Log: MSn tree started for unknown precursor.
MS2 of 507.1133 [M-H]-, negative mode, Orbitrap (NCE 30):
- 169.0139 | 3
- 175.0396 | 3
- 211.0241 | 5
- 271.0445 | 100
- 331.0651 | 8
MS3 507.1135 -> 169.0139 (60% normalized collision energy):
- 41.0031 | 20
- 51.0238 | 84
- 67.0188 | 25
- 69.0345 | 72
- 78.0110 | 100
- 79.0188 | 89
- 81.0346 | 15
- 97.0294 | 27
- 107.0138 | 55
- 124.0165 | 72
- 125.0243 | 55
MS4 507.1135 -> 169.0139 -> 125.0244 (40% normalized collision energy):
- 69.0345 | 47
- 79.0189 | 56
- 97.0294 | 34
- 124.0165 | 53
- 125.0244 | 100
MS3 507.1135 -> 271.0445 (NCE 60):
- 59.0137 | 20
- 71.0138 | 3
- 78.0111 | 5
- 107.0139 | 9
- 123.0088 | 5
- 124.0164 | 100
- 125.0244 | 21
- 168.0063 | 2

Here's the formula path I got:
C23H23O13- -(C16H18O8)-> C7H5O5- -(CO2)-> C6H5O3-
C23H23O13- -(C12H12O5)-> C11H11O8-
Q: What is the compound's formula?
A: C23H24O13
Q: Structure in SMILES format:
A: O=C(OCC1OC(OC2CCC(=O)c3c(O)ccc(O)c32)C(O)C(O)C1O)c1cc(O)c(O)c(O)c1
